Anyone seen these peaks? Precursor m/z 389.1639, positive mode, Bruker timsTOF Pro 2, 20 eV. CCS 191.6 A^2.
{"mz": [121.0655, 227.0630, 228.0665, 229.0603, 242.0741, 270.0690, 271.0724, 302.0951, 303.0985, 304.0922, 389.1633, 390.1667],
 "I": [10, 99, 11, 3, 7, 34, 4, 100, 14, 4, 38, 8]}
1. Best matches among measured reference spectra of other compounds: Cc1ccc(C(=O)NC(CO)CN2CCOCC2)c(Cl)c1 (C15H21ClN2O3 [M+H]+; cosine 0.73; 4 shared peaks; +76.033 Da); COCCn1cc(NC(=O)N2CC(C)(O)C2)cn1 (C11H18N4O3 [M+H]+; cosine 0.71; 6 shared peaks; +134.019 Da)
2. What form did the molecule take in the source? [M+H]+
3. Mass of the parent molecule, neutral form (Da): 388.1554
4. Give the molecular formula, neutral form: C21H25ClN2O3
5. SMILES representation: C1CN(C(CNC(=O)C(OC)c2ccccc2)c2ccc(Cl)cc2)CCO1
6. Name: N-[2-(4-chlorophenyl)-2-(morpholin-4-yl)ethyl]-2-methoxy-2-phenylacetamide
